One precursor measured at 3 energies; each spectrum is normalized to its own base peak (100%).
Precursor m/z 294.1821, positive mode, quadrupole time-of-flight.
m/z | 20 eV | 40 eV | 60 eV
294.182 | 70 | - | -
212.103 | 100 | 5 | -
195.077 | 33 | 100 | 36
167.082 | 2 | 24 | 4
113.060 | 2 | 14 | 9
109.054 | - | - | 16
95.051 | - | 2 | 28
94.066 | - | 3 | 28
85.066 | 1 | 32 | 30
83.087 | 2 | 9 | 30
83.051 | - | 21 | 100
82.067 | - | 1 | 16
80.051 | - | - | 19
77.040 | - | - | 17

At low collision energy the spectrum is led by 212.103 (C9H14N3O3+); at high energy, 83.051 (C5H7O+) takes over.
ADDUCT	[M+H]+
FRAGMENTS	212.103 C9H14N3O3+, 195.077 C9H11N2O3+, 167.082 C8H11N2O2+, 109.054 C6H7NO+, 95.051 C6H7O+, 94.066 C6H8N+, 85.066 C5H9O+, 83.087 C6H11+
FORMULA	C15H23N3O3
SMILES	O=C(Cc1noc(C2CCOCC2)n1)NC1CCCCC1
